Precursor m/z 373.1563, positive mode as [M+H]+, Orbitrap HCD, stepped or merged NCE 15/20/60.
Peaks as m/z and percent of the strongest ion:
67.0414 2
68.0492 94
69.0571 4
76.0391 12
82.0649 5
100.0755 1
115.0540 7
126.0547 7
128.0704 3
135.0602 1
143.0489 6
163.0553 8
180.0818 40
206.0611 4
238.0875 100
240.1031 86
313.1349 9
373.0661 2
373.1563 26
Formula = C20H21FN2O4
Groups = ester; methoxy; urea; benzene ring; pyrrolidine; aryl fluoride
Smiles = COC(=O)C1CC(Oc2ccccc2F)CN1C(=O)Nc1cccc(C)c1
